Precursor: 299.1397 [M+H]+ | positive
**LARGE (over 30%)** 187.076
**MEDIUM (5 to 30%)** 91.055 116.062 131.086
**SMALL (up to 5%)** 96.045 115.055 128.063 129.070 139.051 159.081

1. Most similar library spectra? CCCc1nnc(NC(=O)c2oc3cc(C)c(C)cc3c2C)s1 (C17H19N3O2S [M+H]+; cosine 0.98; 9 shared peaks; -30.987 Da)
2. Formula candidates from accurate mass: C17H18N2O3 (+2.3 ppm), C12H27ClN2S2 (+6.7 ppm), C17H21ClF2 (+8.2 ppm); 33 CHNOPSFCl formulas within 10 ppm
3. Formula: C17H18N2O3
4. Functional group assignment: amide; benzene ring; furan
5. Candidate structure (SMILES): C(Cc1ccon1)NC(=O)c1oc2c(C)ccc(C)c2c1C
6. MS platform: Bruker timsTOF Pro 2
7. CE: 40 eV
8. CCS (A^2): 171.7
